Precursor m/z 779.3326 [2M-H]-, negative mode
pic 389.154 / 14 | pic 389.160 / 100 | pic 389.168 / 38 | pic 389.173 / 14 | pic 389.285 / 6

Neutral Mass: 390.1692
Formula: C22H22N4O3
Precursor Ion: C44H43N8O6-
Fragments: 389.160 C22H21N4O3-
Instrument: Bruker timsTOF Pro 2
Collision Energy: 20/40/60 eV combined
Ccs: 273.8
